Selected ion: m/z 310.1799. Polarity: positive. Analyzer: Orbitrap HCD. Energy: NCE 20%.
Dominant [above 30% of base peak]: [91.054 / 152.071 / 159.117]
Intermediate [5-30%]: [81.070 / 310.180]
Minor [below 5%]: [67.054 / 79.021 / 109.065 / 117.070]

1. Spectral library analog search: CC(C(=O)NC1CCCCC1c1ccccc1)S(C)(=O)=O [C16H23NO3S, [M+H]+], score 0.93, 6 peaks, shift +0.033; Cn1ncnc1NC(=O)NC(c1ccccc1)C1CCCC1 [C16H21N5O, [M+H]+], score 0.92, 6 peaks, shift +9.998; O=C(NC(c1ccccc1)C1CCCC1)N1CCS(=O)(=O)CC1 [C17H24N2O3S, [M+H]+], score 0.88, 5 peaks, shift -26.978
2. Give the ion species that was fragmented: [M+H]+
3. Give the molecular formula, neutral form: C20H23NO2
4. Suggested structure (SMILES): COc1cccc(C(=O)NC(c2ccccc2)C2CCCC2)c1
